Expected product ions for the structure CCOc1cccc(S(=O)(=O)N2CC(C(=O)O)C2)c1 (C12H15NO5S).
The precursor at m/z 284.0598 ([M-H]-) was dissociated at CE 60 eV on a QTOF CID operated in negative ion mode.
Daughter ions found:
- abundant, 30-100%: 92.027 [C6H4O-] 93.034 [C6H5O-] 109.029
- low abundance, 0-5%: 63.961 [O2S-] 64.969 [HO2S-] 67.019 [C4H3O-] 89.026 90.034 107.037 119.050 [C8H7O-]
CCS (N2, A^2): 160.5
